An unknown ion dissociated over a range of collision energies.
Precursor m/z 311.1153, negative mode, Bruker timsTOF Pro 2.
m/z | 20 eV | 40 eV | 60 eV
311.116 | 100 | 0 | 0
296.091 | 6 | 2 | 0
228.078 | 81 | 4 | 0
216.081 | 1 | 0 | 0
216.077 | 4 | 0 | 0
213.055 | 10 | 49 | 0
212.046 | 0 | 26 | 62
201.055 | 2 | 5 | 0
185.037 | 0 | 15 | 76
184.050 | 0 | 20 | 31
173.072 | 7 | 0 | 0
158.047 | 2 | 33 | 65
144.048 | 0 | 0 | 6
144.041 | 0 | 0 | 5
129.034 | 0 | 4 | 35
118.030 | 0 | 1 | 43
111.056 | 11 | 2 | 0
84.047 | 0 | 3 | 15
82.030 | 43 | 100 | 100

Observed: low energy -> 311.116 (C16H15N4O3-) base peak; high energy -> 82.030 (C4H4NO-) base peak.
Adduct	[M-H]-
Fragments	228.078 C12H10N3O2-; 212.046 C11H6N3O2-; 185.037 C10H5N2O2-; 184.050 C10H6N3O-; 158.047 C9H6N2O-; 111.056 C5H7N2O-; 84.047 C4H6NO-; 82.030 C4H4NO-
Formula	C16H16N4O3
Name	3-(4-methoxyphenyl)-N-[(5-methyl-1,2-oxazol-3-yl)methyl]-1H-pyrazole-4-carboxamide
Smiles	COc1ccc(-c2n[nH]cc2C(=O)NCc2cc(C)on2)cc1
